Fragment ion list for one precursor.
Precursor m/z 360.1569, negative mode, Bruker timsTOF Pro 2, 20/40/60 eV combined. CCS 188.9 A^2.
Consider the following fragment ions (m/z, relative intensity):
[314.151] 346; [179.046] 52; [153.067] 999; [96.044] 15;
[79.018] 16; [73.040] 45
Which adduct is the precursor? [M+HCOO]-
State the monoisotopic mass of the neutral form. 315.1583
Looking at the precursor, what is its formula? C18H22N3O5-
Formula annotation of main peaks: 314.151 C17H20N3O3-, 179.046 C8H7N2O3-, 153.067 C7H9N2O2-, 73.040 C2H5N2O-
Formula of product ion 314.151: C17H20N3O3-
What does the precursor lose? CH2O2 (formic acid from the adduct) to 314.151
Identify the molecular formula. C17H21N3O3
In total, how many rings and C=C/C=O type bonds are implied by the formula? 9
Predicted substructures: amide; urea; benzene ring; furan
Structural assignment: N(CC(=O)NCc1ccco1)C(=O)NCc1ccc(CC)cc1
